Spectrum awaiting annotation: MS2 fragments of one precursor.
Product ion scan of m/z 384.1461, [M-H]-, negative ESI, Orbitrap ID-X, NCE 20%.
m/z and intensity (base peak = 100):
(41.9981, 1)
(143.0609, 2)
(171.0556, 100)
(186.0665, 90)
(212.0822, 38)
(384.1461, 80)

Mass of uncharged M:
385.1539
Calculated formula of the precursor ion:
C22H18N5O2-
Going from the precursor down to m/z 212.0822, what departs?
C10H8N2O
Which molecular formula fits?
C22H19N5O2
What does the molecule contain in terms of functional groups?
amide; benzene ring; pyrazole
Structural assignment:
O=C(NCCn1nc(-c2ccccc2)ccc1=O)c1cc(-c2ccccc2)n[nH]1
